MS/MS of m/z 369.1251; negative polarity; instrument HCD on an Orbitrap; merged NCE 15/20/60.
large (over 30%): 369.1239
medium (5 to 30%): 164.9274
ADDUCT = [M+Cl]-
NEUTRAL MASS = 334.1560
FORMULA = C17H23ClN4O
